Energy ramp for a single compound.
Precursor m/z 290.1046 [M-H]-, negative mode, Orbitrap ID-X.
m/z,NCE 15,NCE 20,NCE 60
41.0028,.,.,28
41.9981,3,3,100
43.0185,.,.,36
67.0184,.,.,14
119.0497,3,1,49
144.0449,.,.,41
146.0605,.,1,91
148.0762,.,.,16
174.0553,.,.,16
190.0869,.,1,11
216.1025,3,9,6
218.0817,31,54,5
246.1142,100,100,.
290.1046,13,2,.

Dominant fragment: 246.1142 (C14H16NO3-) at low energy, 41.9981 (CNO-) at high energy.
{"fragments": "246.1142 C14H16NO3-; 218.0817 C12H12NO3-; 190.0869 C11H12NO2-; 174.0553 C10H8NO2-; 148.0762 C9H10NO-; 146.0605 C9H8NO-; 144.0449 C9H6NO-; 119.0497 C8H7O-", "formula": "C15H17NO5", "name": "2-(2,3-dihydro-1-benzofuran-5-yl)-2-{[(2S)-oxolan-2-yl]formamido}acetic acid", "smiles": "O=C(NC(C(=O)O)c1ccc2c(c1)CCO2)C1CCCO1"}
